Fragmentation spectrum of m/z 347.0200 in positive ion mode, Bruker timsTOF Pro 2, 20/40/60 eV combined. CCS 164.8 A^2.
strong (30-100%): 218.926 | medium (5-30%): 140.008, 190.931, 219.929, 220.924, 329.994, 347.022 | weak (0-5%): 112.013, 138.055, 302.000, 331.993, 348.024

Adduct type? [M+H]+. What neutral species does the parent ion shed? H3N (ammonia) to 329.994. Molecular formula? C13H13BrF2N2O2. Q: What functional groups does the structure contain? amide; benzene ring; pyrrolidine; aryl fluoride; aryl bromide. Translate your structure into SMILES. CC1CN(C(=O)c2c(F)cc(Br)cc2F)CC1C(N)=O. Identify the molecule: (3S,4S)-1-(4-bromo-2,6-difluorobenzoyl)-4-methylpyrrolidine-3-carboxamide.
